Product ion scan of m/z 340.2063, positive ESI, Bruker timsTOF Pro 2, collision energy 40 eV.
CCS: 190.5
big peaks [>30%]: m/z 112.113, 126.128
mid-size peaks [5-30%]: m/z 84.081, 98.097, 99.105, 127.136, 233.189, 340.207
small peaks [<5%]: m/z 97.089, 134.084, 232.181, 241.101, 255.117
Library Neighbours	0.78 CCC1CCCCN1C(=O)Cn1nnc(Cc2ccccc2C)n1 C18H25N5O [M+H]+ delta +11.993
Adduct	[M+H]+
Candidate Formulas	C15H34NO3PS (-2.0 ppm), C17H29N3O2S (+2.9 ppm), C17H26FN3O3 (+9.4 ppm); 27 CHNOPSFCl formulas within 10 ppm
Formula	C17H29N3O2S
Precursor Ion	C17H30N3O2S+
Fragments	232.181 C14H22N3+; 127.136 C8H17N+; 126.128 C8H16N+; 112.113 C7H14N+; 99.105 C6H13N+; 98.097 C6H12N+; 84.081 C5H10N+
Groups	tertiary amine; aniline nitrogen; sulfonamide; benzene ring; piperidine
Smiles	CCCS(=O)(=O)Nc1ccc(NC2CCN(CC)CC2C)cc1
